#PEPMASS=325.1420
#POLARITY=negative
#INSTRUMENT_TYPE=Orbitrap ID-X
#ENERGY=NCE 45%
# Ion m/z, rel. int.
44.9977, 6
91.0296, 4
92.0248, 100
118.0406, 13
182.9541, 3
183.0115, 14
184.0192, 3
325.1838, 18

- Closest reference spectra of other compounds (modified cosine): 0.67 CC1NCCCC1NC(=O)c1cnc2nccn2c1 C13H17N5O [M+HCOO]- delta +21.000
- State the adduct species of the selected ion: [M-H]-
- Which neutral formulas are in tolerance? C16H18N6O2 (+0.5 ppm), C13H19FN6O3 (-3.0 ppm), C15H28ClFO2S (+3.1 ppm), C14H28FO3PS (+3.7 ppm), C15H31ClOS2 (-3.7 ppm); 24 CHNOPSFCl formulas within 5 ppm
- Molecular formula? C16H18N6O2
- Peak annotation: 118.0406 C6H4N3-; 92.0248 C4H2N3-; 91.0296 C5H3N2-
